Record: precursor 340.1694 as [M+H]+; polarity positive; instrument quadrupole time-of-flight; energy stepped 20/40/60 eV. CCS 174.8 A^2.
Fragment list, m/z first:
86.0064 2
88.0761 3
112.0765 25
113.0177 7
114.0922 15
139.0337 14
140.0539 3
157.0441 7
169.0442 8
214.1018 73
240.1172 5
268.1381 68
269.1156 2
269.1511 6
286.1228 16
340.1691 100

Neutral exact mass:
339.1617
Q: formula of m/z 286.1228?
C12H20N3O3S+
Loss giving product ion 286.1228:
C4H6
Q: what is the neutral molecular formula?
C16H25N3O3S
SMILES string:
C1(CN(C(=O)C(C)OCC2CC2)c2nccs2)CN(C)CCO1
